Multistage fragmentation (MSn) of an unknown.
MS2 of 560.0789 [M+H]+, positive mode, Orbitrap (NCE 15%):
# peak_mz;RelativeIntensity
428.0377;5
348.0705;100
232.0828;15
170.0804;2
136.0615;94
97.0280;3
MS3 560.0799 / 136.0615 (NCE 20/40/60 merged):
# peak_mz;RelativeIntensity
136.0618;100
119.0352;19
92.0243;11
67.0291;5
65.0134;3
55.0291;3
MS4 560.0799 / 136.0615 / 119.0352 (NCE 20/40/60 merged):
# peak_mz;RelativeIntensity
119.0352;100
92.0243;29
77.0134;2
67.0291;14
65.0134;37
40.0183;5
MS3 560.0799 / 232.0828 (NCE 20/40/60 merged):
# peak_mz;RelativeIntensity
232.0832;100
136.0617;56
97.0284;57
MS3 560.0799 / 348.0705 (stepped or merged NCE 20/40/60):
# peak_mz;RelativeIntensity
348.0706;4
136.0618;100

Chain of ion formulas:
C15H24N5O14P2+, minus C10H18O14P2 gives C5H6N5+, minus H3N gives C5H3N4+
C15H24N5O14P2+, minus C5H14O12P2 gives C10H10N5O2+
C15H24N5O14P2+, minus C5H9O7P gives C10H15N5O7P+
Anyone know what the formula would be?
C15H23N5O14P2
Annotation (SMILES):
Nc1ncnc2c1ncn2C1OC(COP(=O)(O)OP(=O)(O)OCC(O)C(O)C(O)C=O)C(O)C1O
Known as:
Adenosine 5'-diphosphoribose
What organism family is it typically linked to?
Fabaceae
